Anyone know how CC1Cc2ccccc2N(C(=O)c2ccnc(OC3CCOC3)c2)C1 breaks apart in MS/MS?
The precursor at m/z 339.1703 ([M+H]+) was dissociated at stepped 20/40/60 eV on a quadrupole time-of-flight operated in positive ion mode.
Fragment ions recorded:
71.0493  34 = C4H7O+
94.0288  57 = C5H4NO+
95.0367  118 = C5H5NO+
96.0442  51 = C5H6NO+
118.0655  29 = C8H8N+
122.0242  115 = C6H4NO2+
132.0447  29 = C8H6NO+
132.0810  33 = C9H10N+
146.0970  88 = C10H12N+
147.1045  67 = C10H13N+
181.0773  33 = C12H9N2+
182.0651  27
197.0713  28 = C12H9N2O+
199.0872  85 = C12H11N2O+
200.0975  29
226.0871  68 = C14H12NO2+
227.1059  111
241.1344  46 = C15H17N2O+
269.1292  1000 = C16H17N2O2+
339.1707  319 = C20H23N2O3+
Collision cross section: 182.3
